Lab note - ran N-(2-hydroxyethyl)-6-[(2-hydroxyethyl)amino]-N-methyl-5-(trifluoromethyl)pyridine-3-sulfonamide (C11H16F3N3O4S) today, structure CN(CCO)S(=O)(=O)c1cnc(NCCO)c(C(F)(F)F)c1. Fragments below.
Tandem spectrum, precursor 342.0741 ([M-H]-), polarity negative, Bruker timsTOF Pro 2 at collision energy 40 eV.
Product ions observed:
**intense, above 30% of base peak** 174.0411, 204.0517, 238.0031
**moderate, 5-30%** 145.0147, 208.9762, 236.9946, 191.0437, 134.0291, 173.0330, 205.0596, 298.0469, 117.0459, 268.0372, 190.0360, 239.0111, 161.0333, 186.0409, 272.0512, 175.0241
**faint, below 5%** 185.0538
CCS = 170.6
